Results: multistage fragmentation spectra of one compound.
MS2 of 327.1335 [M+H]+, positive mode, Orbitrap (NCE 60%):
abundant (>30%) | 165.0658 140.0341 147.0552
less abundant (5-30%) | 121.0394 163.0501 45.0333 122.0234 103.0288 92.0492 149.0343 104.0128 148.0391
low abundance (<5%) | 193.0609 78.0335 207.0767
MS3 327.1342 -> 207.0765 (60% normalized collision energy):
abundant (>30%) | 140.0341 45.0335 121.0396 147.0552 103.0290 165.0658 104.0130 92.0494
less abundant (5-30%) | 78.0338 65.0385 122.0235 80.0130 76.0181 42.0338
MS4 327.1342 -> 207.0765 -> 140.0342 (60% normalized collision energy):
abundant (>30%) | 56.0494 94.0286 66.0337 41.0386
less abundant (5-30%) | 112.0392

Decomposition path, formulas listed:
C18H19N2O4+ -(C8H8O)-> C10H11N2O3+
1. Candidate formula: C18H18N2O4
2. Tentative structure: COC(=O)c1cccc(C(=O)N2CCOc3ccccc3C2C)n1
